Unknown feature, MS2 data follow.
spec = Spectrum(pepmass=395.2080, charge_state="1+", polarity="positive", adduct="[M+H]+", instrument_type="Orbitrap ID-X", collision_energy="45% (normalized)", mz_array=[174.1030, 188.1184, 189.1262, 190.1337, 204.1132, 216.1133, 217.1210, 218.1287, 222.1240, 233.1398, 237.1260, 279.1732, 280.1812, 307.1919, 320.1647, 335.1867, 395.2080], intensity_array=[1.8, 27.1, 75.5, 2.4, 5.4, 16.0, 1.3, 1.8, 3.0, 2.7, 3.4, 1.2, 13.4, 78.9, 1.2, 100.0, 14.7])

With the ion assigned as [M+H]+, the free molecule has mass 395.2080 - 1.0073 = 394.2007.
Candidates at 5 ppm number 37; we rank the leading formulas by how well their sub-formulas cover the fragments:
C22H26N4O3 +0.6 ppm, 100%
C16H27N8O2P +3.2 ppm, 100%
C15H23FN10O2 +4.5 ppm, 100%
C13H28FN8O3P +0.3 ppm, 98%
Fragment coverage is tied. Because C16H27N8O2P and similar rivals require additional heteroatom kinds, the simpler C22H26N4O3 is chosen (+0.6 ppm; RDBE 12).
The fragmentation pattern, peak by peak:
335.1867 C20H23N4O+, loss of C2H4O2
307.1919 C19H23N4+, loss of C3H4O3
216.1133 C12H14N3O+, loss of C10H13NO2
204.1132 C11H14N3O+, loss of C11H13NO2
188.1184 C11H14N3+, loss of C11H13NO3
Solution: EiM08-20278 (C22H26N4O3), SMILES COC(=O)C(Cc1ccccc1)NC(=O)c1cc(C(C)C)nc2c1c(C)nn2C.
Positional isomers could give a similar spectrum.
